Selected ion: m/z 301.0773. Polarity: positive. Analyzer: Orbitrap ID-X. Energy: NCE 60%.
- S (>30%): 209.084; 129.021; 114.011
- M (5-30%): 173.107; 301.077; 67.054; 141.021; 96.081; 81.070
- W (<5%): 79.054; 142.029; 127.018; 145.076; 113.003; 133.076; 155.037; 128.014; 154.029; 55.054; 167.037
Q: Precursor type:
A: [M+H]+
Q: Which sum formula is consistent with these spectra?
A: C13H17ClN2O2S
Q: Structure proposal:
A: O=S1(=O)CCC2(CCCN(c3ccncc3Cl)C2)C1
